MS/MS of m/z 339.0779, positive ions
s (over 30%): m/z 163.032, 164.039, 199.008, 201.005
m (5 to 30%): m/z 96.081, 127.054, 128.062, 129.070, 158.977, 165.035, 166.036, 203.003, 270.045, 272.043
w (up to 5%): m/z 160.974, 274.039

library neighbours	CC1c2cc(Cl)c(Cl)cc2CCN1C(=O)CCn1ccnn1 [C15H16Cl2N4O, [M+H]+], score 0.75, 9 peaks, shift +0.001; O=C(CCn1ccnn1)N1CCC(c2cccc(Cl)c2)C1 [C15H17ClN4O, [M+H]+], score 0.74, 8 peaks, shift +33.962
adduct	[M+H]+
neutral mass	338.0701
formula	C15H16Cl2N4O
fragments	270.045 C13H14Cl2NO+, 199.008 C10H9Cl2+, 164.039 C10H9Cl+, 163.032 C10H8Cl+, 129.070 C10H9+
smiles	O=C(CCn1cncn1)N1CCCC1c1ccc(Cl)c(Cl)c1
instrument	Bruker timsTOF Pro 2
collision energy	40 eV
ccs	167.6
